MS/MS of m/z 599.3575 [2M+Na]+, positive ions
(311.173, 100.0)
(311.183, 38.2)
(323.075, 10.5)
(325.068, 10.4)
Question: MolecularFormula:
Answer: C17H24N2O2
Question: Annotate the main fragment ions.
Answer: 311.173 C17H24N2NaO2+
Question: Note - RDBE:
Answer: 7
Question: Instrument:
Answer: Bruker timsTOF Pro 2
Question: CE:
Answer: 20 eV
Question: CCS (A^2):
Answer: 229.4
